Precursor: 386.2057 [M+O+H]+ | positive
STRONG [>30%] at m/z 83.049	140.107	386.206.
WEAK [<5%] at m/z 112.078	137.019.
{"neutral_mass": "369.2028", "formula": "C19H26F3N3O", "fragments": "140.107 C8H14NO+, 112.078 C6H10NO+, 83.049 C5H7O+", "smiles": "CC1CC1C(=O)NCCCN1CCN(c2cccc(C(F)(F)F)c2)CC1", "instrument": "Bruker timsTOF Pro 2", "collision_energy": "20/40/60 eV combined", "ccs": "197.5"}
